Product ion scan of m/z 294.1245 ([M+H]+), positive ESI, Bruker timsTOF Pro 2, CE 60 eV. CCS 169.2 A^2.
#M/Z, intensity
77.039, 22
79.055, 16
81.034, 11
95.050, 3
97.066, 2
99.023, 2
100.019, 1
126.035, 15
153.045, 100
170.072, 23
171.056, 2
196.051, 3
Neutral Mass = 293.1164
Precursor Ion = C17H16N3O2+
Fragments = 170.072 C10H8N3+; 153.045 C10H5N2+; 77.039 C6H5+
Diagnostic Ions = 77.039 = phenyl
Formula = C17H15N3O2
Rdbe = 12
Groups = amide; nitrile; benzene ring; pyridine
Smiles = C1CC2OC1CC2C(=O)Nc1cc(C#N)c2ccccc2n1
Name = rac-(1R,2S,4S)-N-(4-cyanoquinolin-2-yl)-7-oxabicyclo[2.2.1]heptane-2-carboxamide
